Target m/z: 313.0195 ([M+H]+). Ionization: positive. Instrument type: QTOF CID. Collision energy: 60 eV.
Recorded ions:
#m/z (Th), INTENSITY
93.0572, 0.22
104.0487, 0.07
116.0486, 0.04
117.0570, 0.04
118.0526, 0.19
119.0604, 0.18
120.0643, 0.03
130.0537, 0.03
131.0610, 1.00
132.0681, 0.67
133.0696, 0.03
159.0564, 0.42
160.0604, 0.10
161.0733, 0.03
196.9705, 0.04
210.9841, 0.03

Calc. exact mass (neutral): 312.0110. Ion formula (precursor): C12H14BrN2O3+. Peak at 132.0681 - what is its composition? C8H8N2+. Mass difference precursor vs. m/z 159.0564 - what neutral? C3H7BrO2. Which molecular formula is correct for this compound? C12H13BrN2O3. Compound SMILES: CCOCC(=O)N1CC(=O)Nc2cc(Br)ccc21.
